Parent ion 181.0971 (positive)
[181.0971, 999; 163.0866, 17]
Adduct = [M+H]+
Formula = C9H12N2O2
Precursor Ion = C9H13N2O2+
Rdbe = 5
Groups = carboxylic acid, imidazole
Smiles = C1CC(C)Cn2cc(C(=O)O)nc21
Instrument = Orbitrap ID-X
Collision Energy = 20% (normalized)
